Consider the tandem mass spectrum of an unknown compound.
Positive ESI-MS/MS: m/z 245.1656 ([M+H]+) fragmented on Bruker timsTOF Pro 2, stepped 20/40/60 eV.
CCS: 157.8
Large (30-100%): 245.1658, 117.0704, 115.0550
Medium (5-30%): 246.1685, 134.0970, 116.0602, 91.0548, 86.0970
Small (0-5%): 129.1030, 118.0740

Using [M+H]+, the arithmetic 245.1656 - 1.0073 gives 244.1583 Da for M.
10 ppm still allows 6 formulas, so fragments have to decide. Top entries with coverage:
C12H21FN2O2 -1.6 ppm, 11%
C15H20N2O +3.1 ppm, 88%
C8H17FN8 +9.4 ppm, 62%
Checked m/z 129.1030 again - fits C6H13N2O+ under C15H20N2O, nothing fits under C8H17FN8.
In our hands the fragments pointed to C15H20N2O: +3.1 ppm, RDBE 7.
Assigned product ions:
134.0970 C9H12N+, loss of C6H9NO
117.0704 C9H9+, loss of C6H12N2O
115.0550 C9H7+, loss of C6H14N2O
91.0548 C7H7+, loss of C8H14N2O; benzyl/tropylium
86.0970 C5H12N+, loss of C10H9NO
Putative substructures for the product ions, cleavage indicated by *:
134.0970 *NC1Cc2ccccc2C1
117.0704 *C1Cc2ccccc2C1
115.0550 *C1Cc2ccccc2C1
86.0970 *NCCC1CC1
The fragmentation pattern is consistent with O=C(NCCC1CC1)NC1Cc2ccccc2C1, formula C15H20N2O.
